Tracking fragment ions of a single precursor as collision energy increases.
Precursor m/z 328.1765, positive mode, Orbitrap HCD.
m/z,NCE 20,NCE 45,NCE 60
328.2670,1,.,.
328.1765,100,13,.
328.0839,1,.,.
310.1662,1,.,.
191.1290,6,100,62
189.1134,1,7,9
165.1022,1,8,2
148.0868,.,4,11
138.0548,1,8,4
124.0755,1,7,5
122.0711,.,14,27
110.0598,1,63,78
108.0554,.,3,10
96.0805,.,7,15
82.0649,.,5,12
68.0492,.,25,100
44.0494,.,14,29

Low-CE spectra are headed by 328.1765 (C17H22N5O2+); high-CE spectra are headed by 68.0492 (C4H6N+).
{"adduct": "[M+H]+", "fragments": "191.1290 C10H15N4+, 148.0868 C8H10N3+, 122.0711 C6H8N3+, 110.0598 C6H8NO+, 96.0805 C6H10N+, 82.0649 C5H8N+, 68.0492 C4H6N+, 44.0494 C2H6N+", "formula": "C17H21N5O2", "smiles": "c1(C)onc(C)c1CC(=O)N1CC2CN(c3cnccn3)CC2C1"}
